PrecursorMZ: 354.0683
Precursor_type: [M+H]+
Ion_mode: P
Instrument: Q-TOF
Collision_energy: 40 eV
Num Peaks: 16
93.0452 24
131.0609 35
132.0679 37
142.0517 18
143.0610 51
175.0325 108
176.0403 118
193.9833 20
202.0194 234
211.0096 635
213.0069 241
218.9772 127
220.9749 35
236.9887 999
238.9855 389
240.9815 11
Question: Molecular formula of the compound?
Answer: C15H16ClN3O3S
Question: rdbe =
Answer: 9
Question: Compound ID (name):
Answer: 1-[2-(5-chlorothiophen-2-yl)pyridin-3-yl]-3-[3-(hydroxymethyl)oxolan-3-yl]urea
Question: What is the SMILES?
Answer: O=C(Nc1cccnc1-c1ccc(Cl)s1)NC1(CO)CCOC1
